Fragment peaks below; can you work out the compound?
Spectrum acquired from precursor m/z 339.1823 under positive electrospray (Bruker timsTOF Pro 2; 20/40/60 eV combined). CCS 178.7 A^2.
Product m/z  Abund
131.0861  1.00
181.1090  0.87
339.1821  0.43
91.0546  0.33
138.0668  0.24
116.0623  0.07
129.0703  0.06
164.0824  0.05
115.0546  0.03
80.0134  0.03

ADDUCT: [M+H]+
NEUTRAL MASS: 338.1743
DIAGNOSTIC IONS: 91.0546 = benzyl/tropylium
FORMULA: C19H22N4O2
SMILES: O=C(C1CCCc2ccccc21)N1CCN(c2ccc(=O)[nH]n2)CC1
